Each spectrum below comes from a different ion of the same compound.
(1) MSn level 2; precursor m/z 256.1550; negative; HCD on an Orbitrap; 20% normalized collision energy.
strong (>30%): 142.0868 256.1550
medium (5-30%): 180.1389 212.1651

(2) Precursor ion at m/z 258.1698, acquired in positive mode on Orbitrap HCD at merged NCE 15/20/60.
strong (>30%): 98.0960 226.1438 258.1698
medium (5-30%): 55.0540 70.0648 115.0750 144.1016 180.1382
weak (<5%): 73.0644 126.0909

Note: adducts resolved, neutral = 257.1623 from 256.1550 as [M-H]-, 257.1625 from 258.1698 as [M+H]+.
Formula: C13H23NO4. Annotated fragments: from the [M+H]+ precursor, 226.1438 C12H20NO3+; 144.1016 C7H14NO2+; 115.0750 C6H11O2+; 98.0960 C6H12N+; 55.0540 C4H7+. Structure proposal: COC(C)CCC(=O)N1CCCC(C)(C(=O)O)C1.
